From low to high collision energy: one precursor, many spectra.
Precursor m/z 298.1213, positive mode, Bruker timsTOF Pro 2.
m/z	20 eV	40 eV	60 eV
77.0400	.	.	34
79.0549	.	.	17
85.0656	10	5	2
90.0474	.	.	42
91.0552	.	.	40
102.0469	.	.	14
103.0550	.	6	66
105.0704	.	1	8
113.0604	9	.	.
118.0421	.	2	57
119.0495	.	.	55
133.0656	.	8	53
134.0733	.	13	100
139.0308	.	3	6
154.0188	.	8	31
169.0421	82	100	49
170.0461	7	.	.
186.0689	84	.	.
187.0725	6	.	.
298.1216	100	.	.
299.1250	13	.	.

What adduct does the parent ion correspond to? [M+H]+. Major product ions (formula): 186.0689 C9H13ClNO+; 169.0421 C9H10ClO+; 154.0188 C8H7ClO+; 133.0656 C9H9O+; 119.0495 C8H7O+; 103.0550 C8H7+; 102.0469 C8H6+; 91.0552 C7H7+. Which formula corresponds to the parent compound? C15H20ClNO3. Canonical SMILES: O=C(NCCc1ccc(OC)cc1Cl)C1CCCOC1.
